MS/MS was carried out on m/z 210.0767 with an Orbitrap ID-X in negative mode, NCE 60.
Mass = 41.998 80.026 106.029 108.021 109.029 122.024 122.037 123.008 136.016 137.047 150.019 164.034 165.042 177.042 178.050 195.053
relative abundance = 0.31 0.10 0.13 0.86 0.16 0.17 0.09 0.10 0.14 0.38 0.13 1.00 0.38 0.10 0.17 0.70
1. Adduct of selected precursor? [M-H]-
2. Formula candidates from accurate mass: C8H15F2NOS (-1.3 ppm), C5H14ClN5O2 (+1.8 ppm), C10H13NO4 (-2.3 ppm), C11H14FNS (+4.2 ppm)
3. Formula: C10H13NO4
4. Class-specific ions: 41.998 = cyanate
5. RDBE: 5
6. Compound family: Phenols
7. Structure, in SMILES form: COc1cc(C(=O)NCCO)ccc1O
8. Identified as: Bryonamide B
